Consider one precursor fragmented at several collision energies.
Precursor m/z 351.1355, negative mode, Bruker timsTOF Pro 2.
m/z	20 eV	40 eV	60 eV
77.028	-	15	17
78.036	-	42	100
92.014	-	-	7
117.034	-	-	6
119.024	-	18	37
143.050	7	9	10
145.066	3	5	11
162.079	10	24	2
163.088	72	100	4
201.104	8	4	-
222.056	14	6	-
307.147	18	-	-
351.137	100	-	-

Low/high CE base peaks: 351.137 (C20H19N2O4-) / 78.036 (C5H4N-).
ADDUCT	[M-H]-
FORMULA	C20H20N2O4
SMILES	c1cc(C(=O)O)cc(C(=O)N(CCC)C(C)c2cc3ccccc3o2)n1
